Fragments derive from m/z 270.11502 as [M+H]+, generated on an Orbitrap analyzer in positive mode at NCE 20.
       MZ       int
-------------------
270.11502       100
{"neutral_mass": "269.1077", "formula": "C14H12FN5"}
